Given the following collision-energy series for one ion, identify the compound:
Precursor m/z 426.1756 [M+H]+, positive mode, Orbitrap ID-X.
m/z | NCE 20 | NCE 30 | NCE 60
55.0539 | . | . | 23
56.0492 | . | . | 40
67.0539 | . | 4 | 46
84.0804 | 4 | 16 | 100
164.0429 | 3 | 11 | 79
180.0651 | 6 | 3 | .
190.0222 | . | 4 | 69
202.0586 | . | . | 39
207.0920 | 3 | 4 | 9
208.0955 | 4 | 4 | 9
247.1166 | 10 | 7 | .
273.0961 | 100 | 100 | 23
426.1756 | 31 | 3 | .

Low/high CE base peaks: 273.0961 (C11H12F3N4O+) / 84.0804 (C5H10N+).
fragments: 273.0961 C11H12F3N4O+, 202.0586 C8H7F3N3+, 164.0429 C5H5F3N3+, 84.0804 C5H10N+, 67.0539 C5H7+, 56.0492 C3H6N+, 55.0539 C4H7+
formula: C19H22F3N5O3
smiles: COc1ccc(NC(=O)N2CCC(Nc3cc(C(F)(F)F)ncn3)CC2)cc1OC
